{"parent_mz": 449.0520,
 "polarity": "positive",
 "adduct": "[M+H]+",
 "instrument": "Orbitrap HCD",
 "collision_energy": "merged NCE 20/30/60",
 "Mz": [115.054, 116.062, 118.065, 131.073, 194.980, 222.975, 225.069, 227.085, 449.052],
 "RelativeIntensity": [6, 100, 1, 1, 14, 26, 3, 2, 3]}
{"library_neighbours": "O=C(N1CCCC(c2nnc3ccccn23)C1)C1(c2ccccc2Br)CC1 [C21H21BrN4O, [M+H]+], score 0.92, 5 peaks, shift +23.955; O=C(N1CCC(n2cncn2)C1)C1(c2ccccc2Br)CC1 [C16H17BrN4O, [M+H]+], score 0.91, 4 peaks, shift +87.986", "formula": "C20H21BrN2O3S", "precursor_ion": "C20H22BrN2O3S+", "groups": "amide; aniline nitrogen; sulfonamide; benzene ring; aryl bromide", "smiles": "CS(=O)(=O)N1CCN(C(=O)C2(c3cccc(Br)c3)CC2)Cc2ccccc21"}
